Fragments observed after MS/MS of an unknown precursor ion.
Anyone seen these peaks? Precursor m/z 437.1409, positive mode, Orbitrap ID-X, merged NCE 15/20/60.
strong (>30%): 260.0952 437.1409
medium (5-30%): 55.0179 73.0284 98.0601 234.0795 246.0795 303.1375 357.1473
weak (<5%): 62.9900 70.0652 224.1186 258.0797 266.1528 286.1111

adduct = [M+H]+
formula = C20H25ClN4O3S
smiles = Cc1cnc(-c2cc(N3CCN(C(=O)CCS(C)(=O)=O)CC3)ncc2Cl)c(C)c1
